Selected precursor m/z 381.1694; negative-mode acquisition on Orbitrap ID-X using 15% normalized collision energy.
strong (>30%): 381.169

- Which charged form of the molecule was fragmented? [M+Cl]-
- Candidate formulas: C13H27ClN8O (+1.1 ppm), C18H26N4O3 (-1.4 ppm), C9H28FN8O3P (-1.7 ppm), C10H28ClFN8O2 (-2.3 ppm), C11H23FN10O2 (+3.0 ppm); 16 CHNOPSFCl formulas within 5 ppm
- Top-ranked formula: C18H26N4O3
